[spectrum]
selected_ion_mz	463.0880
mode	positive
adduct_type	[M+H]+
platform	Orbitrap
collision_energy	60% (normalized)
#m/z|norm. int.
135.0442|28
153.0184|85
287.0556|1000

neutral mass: 462.0798
formula: C21H18O12
fragments: 287.0556 C15H11O6+; 153.0184 C7H5O4+
neutral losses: C6H8O6 (an anhydro-hexuronic acid) to 287.0556
class: Flavonoid glycosides
np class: Shikimates and Phenylpropanoids > Flavonoids
smiles: O=C(O)C1OC(Oc2cc(O)c3c(=O)cc(-c4ccc(O)c(O)c4)oc3c2)C(O)C(O)C1O
name: Luteolin-7-glucuronide
